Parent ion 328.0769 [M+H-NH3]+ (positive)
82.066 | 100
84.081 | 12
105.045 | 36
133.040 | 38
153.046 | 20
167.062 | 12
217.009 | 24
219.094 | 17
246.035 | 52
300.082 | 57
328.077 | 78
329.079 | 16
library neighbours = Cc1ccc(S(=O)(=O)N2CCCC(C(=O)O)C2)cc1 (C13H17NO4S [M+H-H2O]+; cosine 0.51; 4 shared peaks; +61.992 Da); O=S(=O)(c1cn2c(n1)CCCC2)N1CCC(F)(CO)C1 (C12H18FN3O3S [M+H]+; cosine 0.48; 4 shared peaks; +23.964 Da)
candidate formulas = C12H24O7S2 (-0.5 ppm), C13H17FN4O4S (+2.1 ppm), C13H20N4O3S2 (-4.4 ppm), C10H13FN8O5 (-9.1 ppm); 95 CHNOPSFCl formulas within 10 ppm
formula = C13H17FN4O4S
diagnostic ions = 84.081 = tetrahydropyridinium (piperidine type)
smiles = NC(=O)c1cc(NC(=O)C2CCN(S(N)(=O)=O)CC2)ccc1F
instrument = Bruker timsTOF Pro 2
collision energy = 20/40/60 eV combined
ccs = 170.1
